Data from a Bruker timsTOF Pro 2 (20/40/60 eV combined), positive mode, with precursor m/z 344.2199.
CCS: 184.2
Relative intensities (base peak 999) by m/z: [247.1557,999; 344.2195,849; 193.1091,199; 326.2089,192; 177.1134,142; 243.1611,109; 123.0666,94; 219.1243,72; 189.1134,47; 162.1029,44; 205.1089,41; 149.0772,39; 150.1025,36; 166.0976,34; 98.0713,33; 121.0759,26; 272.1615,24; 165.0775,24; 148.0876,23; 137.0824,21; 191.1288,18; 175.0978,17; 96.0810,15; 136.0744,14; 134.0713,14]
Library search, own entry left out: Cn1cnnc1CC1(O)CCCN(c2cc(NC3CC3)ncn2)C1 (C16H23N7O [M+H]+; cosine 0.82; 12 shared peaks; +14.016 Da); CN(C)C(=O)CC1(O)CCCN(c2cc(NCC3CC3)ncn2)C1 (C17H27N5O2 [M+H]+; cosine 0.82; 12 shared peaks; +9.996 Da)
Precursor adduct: [M+H]+
State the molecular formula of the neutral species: C17H25N7O
Can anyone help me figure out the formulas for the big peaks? 326.2089 C17H24N7+, 247.1557 C13H19N4O+, 243.1611 C14H19N4+, 219.1243 C11H15N4O+, 193.1091 C9H13N4O+, 189.1134 C10H13N4+, 177.1134 C9H13N4+, 123.0666 C5H7N4+
Inferred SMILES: Cn1cnnc1CC1(O)CCCN(c2cc(NCC3CC3)ncn2)C1
